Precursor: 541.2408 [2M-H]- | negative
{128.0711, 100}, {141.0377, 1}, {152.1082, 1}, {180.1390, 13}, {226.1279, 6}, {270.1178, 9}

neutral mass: 271.1242
formula: C13H21NO3S
groups: carboxylic acid; amide; thioether; piperidine
smiles: O=C(O)C1CCCCN1C(=O)CC1CCSCC1
instrument: Bruker timsTOF Pro 2
collision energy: 60 eV
ccs: 229.3
